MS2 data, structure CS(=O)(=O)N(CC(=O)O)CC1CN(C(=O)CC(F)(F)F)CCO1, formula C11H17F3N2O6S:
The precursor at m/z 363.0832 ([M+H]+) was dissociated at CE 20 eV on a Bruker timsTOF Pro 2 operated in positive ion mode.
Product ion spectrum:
strong (>30%): 317.078 [C10H16F3N2O4S+] 363.084 [C11H18F3N2O6S+] 122.028 [C3H8NO2S+]
medium (5-30%): 319.078 208.058 [C8H9F3NO2+] 210.073 [C8H11F3NO2+]
weak (<5%): 124.023 154.048 [C5H7F3NO+] 100.076 [C5H10NO+]
